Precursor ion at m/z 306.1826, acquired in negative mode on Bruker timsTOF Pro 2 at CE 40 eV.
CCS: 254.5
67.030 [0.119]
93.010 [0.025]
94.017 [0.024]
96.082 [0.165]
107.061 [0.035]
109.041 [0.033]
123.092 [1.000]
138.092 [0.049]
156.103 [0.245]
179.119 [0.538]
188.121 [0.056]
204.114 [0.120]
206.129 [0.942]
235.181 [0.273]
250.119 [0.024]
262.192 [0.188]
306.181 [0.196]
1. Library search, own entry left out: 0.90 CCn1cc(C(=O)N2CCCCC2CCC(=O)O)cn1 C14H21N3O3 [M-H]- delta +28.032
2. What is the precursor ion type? [M-H]-
3. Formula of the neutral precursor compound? C16H25N3O3
4. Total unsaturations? 6
5. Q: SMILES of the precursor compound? c1(C(=O)N2CCCCC2CCC(=O)O)cnn(C(C)(C)C)c1
